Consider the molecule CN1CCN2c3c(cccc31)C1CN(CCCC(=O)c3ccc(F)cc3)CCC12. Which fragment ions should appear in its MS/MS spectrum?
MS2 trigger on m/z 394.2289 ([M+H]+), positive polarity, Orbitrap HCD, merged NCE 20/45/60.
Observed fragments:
123.0238; 100 [C7H4FO+]
165.0708; 99 [C10H10FO+]
185.1072; 6 [C12H13N2+]
187.1227; 5 [C12H15N2+]
201.1255; 6 [C12H15N3+]
213.1385; 4 [C14H17N2+]
394.2285; 37 [C24H29FN3O+]
